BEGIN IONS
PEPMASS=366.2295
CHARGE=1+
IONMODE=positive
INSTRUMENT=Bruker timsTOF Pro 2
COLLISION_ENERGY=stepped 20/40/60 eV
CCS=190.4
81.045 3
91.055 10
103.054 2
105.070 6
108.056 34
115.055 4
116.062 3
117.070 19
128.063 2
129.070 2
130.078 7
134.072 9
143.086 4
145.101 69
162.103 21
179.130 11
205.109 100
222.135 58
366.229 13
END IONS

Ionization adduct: [M+H]+
Exact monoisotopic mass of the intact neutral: 365.2216
Give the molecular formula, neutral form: C21H27N5O
Fragment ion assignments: 222.135 C10H16N5O+; 205.109 C10H13N4O+; 162.103 C9H12N3+; 145.101 C11H13+; 108.056 C5H6N3+
Is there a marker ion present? 91.055 = benzyl/tropylium
Best-matching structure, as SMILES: CC1CCC(NC(=O)NC2CCN(c3cccnn3)CC2)c2ccccc21
